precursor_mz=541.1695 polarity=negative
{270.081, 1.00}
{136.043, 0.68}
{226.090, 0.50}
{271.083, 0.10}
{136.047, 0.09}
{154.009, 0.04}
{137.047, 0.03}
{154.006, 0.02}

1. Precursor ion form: [2M-H]-
2. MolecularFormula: C12H17NO4S
3. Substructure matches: carboxylic acid, sulfonamide, benzene ring
4. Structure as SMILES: CCN(CC)S(=O)(=O)c1cc(C(=O)O)ccc1C
5. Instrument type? Bruker timsTOF Pro 2
6. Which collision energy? 40 eV
7. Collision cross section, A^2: 221.7
